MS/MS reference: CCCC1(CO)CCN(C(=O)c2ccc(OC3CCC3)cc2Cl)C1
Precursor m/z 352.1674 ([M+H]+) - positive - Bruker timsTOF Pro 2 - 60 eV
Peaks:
MZ: 72.985 | RelativeIntensity: 3
MZ: 99.000 | RelativeIntensity: 17 | ion: C5H4Cl+
MZ: 126.995 | RelativeIntensity: 15 | ion: C6H4ClO+
MZ: 154.990 | RelativeIntensity: 100 | ion: C7H4ClO2+
